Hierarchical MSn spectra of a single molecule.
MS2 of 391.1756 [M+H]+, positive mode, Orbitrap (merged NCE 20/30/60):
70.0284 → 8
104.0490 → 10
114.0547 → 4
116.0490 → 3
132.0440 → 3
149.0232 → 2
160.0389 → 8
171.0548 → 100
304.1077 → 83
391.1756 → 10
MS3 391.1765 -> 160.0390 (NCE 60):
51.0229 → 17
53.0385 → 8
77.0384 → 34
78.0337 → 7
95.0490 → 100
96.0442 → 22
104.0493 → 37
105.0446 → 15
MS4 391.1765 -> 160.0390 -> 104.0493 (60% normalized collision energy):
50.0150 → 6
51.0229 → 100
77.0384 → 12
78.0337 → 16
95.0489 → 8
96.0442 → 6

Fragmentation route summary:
C22H23N4O3+ -(C13H17N3O)-> C9H6NO2+ -(C2O2)-> C7H6N+
formula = C22H22N4O3
smiles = Cc1c(NC(=O)c2cnn(-c3ccccc3)c2)cccc1C(=O)N1CCOCC1
